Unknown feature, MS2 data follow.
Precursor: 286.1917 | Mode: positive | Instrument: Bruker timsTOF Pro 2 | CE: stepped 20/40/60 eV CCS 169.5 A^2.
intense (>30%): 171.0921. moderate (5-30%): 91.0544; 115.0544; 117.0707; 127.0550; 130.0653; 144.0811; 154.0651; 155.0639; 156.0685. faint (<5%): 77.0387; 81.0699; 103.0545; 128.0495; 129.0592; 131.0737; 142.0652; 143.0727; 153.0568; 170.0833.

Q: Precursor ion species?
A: [M+H]+
Q: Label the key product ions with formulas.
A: 171.0921 C11H11N2+; 154.0651 C11H8N+; 91.0544 C7H7+
Q: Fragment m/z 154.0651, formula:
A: C11H8N+
Q: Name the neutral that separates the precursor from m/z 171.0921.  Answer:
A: C6H13NO
Q: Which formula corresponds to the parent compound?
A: C17H23N3O
Q: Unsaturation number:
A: 8
Q: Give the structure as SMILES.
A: Cc1ccc(-c2n[nH]cc2CNC2CCC(O)CC2)cc1
